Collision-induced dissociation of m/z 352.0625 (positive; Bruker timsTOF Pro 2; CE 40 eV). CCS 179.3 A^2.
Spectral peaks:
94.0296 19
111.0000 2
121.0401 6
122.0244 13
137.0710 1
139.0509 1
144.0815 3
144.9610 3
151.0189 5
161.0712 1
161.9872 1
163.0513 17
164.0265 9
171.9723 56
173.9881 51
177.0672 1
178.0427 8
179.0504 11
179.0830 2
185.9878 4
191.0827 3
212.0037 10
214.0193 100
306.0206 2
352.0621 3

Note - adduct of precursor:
[M+H]+
Give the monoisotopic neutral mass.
351.0541
Elemental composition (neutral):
C16H15Cl2N3O2
What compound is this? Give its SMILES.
O=C(NC1CCN(c2ccc(Cl)cc2Cl)C1)c1cccc(=O)[nH]1
